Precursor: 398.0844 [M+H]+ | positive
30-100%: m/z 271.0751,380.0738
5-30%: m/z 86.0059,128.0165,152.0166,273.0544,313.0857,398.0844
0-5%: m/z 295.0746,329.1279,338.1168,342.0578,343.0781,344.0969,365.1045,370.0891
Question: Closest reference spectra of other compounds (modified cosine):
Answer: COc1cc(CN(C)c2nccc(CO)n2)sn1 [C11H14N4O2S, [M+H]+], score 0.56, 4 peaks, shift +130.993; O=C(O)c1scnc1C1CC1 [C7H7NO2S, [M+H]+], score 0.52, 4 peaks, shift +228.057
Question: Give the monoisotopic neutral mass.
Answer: 397.0764
Question: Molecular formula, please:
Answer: C19H16ClN5OS
Question: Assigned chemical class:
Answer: Amines
Question: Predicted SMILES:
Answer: CC(O)(C#Cc1ccc2c(c1)N(c1nc(N)ncc1Cl)CC2)c1nccs1
Question: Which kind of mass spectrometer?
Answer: Orbitrap ID-X
Question: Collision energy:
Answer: NCE 20%
